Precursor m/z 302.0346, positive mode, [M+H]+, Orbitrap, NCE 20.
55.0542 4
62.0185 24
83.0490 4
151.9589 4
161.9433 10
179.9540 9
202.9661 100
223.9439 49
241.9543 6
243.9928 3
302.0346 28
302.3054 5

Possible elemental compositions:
C13H13Cl2NO3 (+0.2 ppm), C7H10F3N5OS2 (-1.9 ppm), C6H13Cl2N7OS (-2.0 ppm), C10H12N3O4PS (-4.3 ppm); 29 CHNOPSFCl formulas within 5 ppm
Predicted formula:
C13H13Cl2NO3
RDBE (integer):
7
Structure, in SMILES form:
COc1cc(Cl)c(Cl)cc1C(=O)N1C2COCC1C2
